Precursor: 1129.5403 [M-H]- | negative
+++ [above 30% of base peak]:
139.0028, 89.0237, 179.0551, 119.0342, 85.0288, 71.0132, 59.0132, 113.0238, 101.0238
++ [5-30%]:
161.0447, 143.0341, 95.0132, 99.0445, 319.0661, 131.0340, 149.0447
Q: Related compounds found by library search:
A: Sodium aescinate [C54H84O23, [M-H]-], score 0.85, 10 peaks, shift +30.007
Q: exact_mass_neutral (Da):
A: 1130.5509
Q: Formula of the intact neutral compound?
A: C55H86O24
Q: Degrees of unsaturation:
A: 13
Q: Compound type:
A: Lipids and lipid-like molecules > Prenol lipids > Terpene glycosides
Q: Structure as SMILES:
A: C(C)(=O)OCC12C(O)CC3(C)C(=CCC4C5(C)CCC(OC6OC(C(=O)O)C(OC7OC(CO)C(O)C(O)C7O)C(O)C6OC6OC(CO)C(O)C(O)C6O)C(C)(CO)C5CCC43C)C1CC(C)(C)C(OC(=O)C(C)=CC)C2O
Q: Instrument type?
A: Orbitrap ID-X
Q: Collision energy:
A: NCE 20
